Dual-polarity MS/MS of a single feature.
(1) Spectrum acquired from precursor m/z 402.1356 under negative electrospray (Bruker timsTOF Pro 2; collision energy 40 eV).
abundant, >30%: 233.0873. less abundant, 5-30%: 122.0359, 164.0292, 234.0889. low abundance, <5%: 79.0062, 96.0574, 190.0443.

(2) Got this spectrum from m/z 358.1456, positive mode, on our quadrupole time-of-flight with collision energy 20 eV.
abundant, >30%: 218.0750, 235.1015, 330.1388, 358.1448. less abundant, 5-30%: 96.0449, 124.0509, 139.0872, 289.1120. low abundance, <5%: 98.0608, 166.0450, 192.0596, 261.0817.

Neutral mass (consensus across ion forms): 357.1374 from 402.1356 as [M+HCOO]-, 357.1383 from 358.1456 as [M+H]+
Q: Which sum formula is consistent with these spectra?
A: C16H19N7OS
Q: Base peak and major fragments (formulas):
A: from the [M+HCOO]- precursor, 233.0873 C11H13N4S-; 190.0443 C9H8N3S-; 164.0292 C7H6N3S-; 122.0359 C5H4N3O-
Q: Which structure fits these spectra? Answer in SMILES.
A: c12cc(C)sc1ncnc2N1CCN(C(=O)Cc2cnnn2C)CC1
